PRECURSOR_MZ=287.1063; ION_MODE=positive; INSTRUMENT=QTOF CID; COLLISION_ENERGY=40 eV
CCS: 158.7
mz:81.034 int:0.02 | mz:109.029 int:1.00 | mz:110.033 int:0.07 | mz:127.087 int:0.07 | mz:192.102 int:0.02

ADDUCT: [M+H]+
FORMULA: C12H18N2O4S
FRAGMENTS: 127.087 C6H11N2O+; 109.029 C6H5O2+
GROUPS: amide, sulfonamide, piperidine, furan
SMILES: Cc1ccoc1C(=O)N1CCCC(NS(C)(=O)=O)C1
NAME: N-[1-(3-methylfuran-2-carbonyl)piperidin-3-yl]methanesulfonamide
